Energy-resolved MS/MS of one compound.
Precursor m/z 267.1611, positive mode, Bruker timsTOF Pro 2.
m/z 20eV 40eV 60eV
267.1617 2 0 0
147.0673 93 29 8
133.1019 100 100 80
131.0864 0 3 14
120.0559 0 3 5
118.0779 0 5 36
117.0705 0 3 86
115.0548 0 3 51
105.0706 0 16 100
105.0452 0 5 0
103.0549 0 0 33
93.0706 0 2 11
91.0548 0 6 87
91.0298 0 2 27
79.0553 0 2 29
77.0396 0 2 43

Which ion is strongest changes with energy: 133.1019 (C10H13+) at the low end, 105.0706 (C8H9+) at the high end.
{"adduct": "[M+H]+", "fragments": "147.0673 C7H7N4+; 133.1019 C10H13+; 131.0864 C10H11+; 118.0779 C9H10+; 117.0705 C9H9+; 115.0548 C9H7+; 105.0706 C8H9+; 103.0549 C8H7+", "formula": "C16H18N4", "smiles": "N#Cc1cc(C)nc(NCc2c(C)cc(C)cc2C)n1"}
